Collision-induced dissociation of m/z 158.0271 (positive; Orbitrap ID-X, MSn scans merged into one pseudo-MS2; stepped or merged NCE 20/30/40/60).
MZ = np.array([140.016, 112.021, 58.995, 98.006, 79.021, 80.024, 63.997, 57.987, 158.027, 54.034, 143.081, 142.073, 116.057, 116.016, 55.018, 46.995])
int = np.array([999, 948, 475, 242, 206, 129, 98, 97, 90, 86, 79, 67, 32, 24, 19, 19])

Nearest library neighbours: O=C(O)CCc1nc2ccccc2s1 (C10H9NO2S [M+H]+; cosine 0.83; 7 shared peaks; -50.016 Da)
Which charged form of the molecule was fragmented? [M+H]+
Which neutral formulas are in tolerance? C6H7NO2S (+0.5 ppm), C4HF2N5 (-1.1 ppm)
Chemical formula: C6H7NO2S
Precursor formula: C6H8NO2S+
Assign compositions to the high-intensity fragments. 140.016 C6H6NOS+; 112.021 C5H6NS+; 98.006 C4H4NS+
Predicted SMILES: O=C(O)CCc1nccs1
What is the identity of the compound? 3-(2-Thiazolyl)propionic acid
